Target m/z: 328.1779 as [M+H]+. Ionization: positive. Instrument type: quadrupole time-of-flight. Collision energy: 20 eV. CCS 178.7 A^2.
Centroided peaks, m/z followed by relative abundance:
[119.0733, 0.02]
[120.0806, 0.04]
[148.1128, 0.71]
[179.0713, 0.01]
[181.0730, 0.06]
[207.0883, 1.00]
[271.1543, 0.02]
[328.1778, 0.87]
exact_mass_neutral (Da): 327.1695. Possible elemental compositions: C17H21N5O2 (+3.4 ppm), C14H25ClF3N3 (+5.2 ppm), C12H22ClN9 (+6.0 ppm), C15H31Cl2NO2 (-7.8 ppm), C14H27F2NO3S (+8.1 ppm); 28 CHNOPSFCl formulas within 10 ppm. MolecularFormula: C17H21N5O2. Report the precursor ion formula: C17H22N5O2+. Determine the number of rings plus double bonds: 10. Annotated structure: CCc1ccccc1NCCn1cnc2c1c(=O)n(C)c(=O)n2C.
